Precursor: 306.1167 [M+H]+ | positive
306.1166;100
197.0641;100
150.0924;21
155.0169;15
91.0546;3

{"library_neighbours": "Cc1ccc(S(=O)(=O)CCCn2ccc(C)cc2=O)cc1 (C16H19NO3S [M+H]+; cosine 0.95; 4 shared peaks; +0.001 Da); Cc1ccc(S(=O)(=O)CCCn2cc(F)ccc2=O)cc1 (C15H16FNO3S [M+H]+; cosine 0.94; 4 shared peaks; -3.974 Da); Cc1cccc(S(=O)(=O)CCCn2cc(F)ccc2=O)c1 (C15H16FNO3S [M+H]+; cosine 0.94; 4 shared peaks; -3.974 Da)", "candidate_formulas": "C9H19N7OS2 (+0.6 ppm), C7H21FN5O3PS (+2.5 ppm), C16H19NO3S (+2.8 ppm), C15H22Cl2FN (-6.3 ppm); 38 CHNOPSFCl formulas within 10 ppm", "formula": "C16H19NO3S", "precursor_ion": "C16H20NO3S+", "groups": "sulfone, benzene ring, pyridine", "smiles": "Cc1ccc(S(=O)(=O)CCCn2cccc(C)c2=O)cc1", "instrument": "Bruker timsTOF Pro 2", "collision_energy": "20 eV", "ccs": "168.1"}
